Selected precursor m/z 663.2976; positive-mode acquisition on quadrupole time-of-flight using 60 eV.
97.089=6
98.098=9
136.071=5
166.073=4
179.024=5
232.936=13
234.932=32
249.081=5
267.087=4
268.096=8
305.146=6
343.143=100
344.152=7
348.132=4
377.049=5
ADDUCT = [2M+Na]+
FORMULA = C17H21FN2O3
FRAGMENTS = 343.143 C17H21FN2NaO3+; 98.098 C6H12N+; 97.089 C6H11N+
SMILES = O=C(NC1C=CC(CO)C1)NC1CCCOc2c(F)cccc21
